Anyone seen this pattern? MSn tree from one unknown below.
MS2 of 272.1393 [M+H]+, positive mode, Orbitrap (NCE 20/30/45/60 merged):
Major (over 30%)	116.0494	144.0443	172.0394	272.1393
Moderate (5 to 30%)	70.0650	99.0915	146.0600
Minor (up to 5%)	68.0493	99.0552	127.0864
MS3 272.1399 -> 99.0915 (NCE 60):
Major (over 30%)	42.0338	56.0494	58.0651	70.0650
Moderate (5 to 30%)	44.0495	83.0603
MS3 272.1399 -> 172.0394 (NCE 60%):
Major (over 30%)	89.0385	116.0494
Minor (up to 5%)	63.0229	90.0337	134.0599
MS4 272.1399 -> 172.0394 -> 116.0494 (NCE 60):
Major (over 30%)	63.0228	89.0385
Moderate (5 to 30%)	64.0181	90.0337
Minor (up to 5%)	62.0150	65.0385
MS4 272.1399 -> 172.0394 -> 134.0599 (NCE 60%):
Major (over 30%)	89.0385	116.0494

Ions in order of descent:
C15H18N3O2+ -(C10H7NO2)-> C5H11N2+
C15H18N3O2+ -(C5H12N2)-> C10H6NO2+ -(C2O2)-> C8H6N+
1. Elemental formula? C15H17N3O2
2. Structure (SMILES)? CN(C(=O)c1cc(=O)[nH]c2ccccc12)C1CCNC1
